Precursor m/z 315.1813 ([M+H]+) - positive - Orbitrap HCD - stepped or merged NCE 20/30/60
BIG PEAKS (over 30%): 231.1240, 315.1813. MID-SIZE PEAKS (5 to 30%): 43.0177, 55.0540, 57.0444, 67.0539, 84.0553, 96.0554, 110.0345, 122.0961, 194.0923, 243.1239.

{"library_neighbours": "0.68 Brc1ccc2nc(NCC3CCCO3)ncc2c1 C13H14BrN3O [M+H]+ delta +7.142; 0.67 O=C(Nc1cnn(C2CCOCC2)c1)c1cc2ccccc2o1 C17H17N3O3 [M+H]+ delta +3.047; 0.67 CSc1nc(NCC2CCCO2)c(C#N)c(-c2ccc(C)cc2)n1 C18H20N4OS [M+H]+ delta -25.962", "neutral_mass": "314.1743", "formula": "C17H22N4O2", "fragments": "243.1239 C13H15N4O+; 231.1240 C12H15N4O+; 122.0961 C8H12N+; 110.0345 C4H4N3O+; 96.0554 C4H6N3+; 84.0553 C3H6N3+; 67.0539 C5H7+; 55.0540 C4H7+", "smiles": "Cc1ccc(NC(=O)Nc2cnn(C3CCOCC3)c2)cc1C"}
